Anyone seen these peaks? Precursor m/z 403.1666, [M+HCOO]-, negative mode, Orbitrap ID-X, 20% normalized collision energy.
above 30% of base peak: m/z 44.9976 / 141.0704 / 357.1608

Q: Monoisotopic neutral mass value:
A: 358.1681
Q: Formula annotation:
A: C23H22N2O2
Q: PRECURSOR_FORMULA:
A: C24H23N2O4-
Q: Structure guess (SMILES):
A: O=C(Cc1cccc2ccccc12)Nc1cccc(N2CCCCC2=O)c1
